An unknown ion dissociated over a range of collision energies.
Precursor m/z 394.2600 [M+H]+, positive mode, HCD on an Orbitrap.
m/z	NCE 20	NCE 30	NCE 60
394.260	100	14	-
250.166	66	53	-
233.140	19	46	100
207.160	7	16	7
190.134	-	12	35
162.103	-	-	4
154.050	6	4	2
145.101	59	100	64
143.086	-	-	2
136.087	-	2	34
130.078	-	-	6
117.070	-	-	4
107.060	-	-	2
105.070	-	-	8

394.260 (C23H32N5O+) rules the low-energy spectrum, and 233.140 (C12H17N4O+) rules the high-energy one.
fragments	250.166 C12H20N5O+; 233.140 C12H17N4O+; 207.160 C11H19N4+; 190.134 C11H16N3+; 145.101 C11H13+; 136.087 C7H10N3+
formula	C23H31N5O
smiles	Cc1ccc2c(c1)C(NC(=O)NC1CCN(c3cc(C)nc(C)n3)CC1)CCC2
